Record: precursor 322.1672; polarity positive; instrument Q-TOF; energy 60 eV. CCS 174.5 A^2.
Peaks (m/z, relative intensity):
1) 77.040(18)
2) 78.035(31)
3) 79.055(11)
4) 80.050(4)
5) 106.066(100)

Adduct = [M+H]+
Formula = C18H19N5O
Smiles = CCc1cccnc1C(=O)N1CCN(c2cc(C#N)ccn2)CC1
